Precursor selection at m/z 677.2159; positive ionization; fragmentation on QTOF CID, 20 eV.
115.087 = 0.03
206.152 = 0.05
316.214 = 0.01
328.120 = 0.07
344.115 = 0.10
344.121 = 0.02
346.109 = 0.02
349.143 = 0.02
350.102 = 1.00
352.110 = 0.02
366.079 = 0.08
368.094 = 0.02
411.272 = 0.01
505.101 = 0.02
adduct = [2M+Na]+
formula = C16H14FN5O2
smiles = O=C(Cn1cnnn1)NCc1ccccc1Oc1ccccc1F
